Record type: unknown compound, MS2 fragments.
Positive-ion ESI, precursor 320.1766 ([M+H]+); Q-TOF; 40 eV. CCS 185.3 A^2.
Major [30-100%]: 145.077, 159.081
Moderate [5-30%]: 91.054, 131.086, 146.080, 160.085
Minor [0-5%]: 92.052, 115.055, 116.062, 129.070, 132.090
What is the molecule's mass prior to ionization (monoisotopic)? 319.1685
Proposed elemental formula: C20H21N3O
What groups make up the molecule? amide, benzene ring, imidazole
Candidate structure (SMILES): O=C(NCCc1nc2ccccc2[nH]1)c1ccc2c(c1)CCCC2
